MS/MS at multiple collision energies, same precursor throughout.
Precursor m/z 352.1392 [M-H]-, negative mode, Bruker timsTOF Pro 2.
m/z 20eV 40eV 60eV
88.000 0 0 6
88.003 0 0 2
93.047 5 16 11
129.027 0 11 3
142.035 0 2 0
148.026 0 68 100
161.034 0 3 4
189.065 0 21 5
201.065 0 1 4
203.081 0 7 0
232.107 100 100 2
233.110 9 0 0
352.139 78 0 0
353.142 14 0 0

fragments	232.107 C10H13F3N3-, 189.065 C8H8F3N2-, 129.027 C5H3F2N2-
formula	C16H18F3N5O
smiles	CN(CC1CCc2nc(C(F)(F)F)cn2C1)C(=O)Nc1cccnc1
